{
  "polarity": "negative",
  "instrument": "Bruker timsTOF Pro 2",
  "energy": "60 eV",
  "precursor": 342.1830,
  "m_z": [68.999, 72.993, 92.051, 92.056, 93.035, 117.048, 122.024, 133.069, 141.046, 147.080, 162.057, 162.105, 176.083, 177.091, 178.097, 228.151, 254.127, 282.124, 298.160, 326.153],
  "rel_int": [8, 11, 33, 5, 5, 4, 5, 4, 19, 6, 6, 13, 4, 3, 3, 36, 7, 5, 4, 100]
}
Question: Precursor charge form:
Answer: [M-H]-
Question: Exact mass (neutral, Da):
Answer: 343.1896
Question: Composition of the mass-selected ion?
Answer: C19H24N3O3-
Question: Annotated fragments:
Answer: 326.153 C18H20N3O3-, 298.160 C17H20N3O2-, 228.151 C14H18N3-, 176.083 C9H10N3O-, 162.105 C9H12N3-, 68.999 C3HO2-
Question: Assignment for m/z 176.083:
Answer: C9H10N3O-
Question: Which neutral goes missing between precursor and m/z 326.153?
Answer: CH4
Question: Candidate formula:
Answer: C19H25N3O3
Question: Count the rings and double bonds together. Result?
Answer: 9
Question: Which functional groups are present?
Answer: amide; benzene ring; pyrazole
Question: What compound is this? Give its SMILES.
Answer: Cc1c(C(C)(C)C)nn(-c2ccccc2)c1NC(=O)C1COCCO1
